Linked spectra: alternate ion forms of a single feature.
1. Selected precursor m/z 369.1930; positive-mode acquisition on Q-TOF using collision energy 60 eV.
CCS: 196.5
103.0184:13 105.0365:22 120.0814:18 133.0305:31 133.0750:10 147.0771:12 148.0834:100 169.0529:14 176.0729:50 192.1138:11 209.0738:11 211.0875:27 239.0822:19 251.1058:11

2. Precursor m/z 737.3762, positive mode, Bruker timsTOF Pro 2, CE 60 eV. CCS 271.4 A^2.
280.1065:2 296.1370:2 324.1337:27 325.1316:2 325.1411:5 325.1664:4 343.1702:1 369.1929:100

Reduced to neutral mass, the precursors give 368.1857 from 369.1930 as [M+H]+, 368.1845 from 737.3762 as [2M+H]+.
formula: C20H24N4O3
fragments: from the [M+H]+ precursor, 239.0822 C14H11N2O2+; 211.0875 C13H11N2O+; 176.0729 C10H10NO2+; 133.0305 C8H5O2+; 120.0814 C8H10N+
smiles: Cc1nc(N2CCOCC2)ccc1NC(=O)c1cccc(C(=O)N(C)C)c1
